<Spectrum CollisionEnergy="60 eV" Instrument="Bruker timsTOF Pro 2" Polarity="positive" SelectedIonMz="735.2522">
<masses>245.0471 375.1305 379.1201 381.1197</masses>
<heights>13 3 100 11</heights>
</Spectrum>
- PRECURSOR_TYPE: [2M+Na]+
- Calculate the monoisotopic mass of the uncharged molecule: 356.1307
- Which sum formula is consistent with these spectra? C18H20N4O2S
- What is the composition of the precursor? C36H40N8NaO4S2+
- Structure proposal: COc1ccccc1C(C)N(C)C(=O)c1csc(-c2cnn(C)c2)n1
- Known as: N-[1-(2-methoxyphenyl)ethyl]-N-methyl-2-(1-methyl-1H-pyrazol-4-yl)-1,3-thiazole-4-carboxamide
